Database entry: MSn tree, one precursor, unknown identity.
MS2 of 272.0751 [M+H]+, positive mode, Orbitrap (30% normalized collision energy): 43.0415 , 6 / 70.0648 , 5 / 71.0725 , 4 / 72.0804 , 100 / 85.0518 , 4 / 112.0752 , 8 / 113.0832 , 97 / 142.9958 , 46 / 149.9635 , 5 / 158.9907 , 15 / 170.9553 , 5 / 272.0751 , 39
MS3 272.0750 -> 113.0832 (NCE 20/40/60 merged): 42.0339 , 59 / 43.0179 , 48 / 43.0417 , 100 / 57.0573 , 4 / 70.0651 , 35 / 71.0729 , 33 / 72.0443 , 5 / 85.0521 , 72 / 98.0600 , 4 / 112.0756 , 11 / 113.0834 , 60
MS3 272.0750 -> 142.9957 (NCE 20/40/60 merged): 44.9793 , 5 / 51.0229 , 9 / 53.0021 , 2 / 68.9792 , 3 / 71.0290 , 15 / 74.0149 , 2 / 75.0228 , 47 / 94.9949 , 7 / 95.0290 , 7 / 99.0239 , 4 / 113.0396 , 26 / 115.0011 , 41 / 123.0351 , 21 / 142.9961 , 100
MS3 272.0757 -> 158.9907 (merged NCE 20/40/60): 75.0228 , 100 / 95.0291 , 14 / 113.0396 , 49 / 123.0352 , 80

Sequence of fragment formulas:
C12H15FNO3S+ -(C6H4FO2S)-> C6H11NO+
C12H15FNO3S+ -(C6H11NO2)-> C6H4FOS+
C12H15FNO3S+ -(C6H11NO)-> C6H4FO2S+
Q: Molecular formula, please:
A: C12H14FNO3S
Q: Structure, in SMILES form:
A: O=C(CS(=O)(=O)c1ccc(F)cc1)N1CCCC1
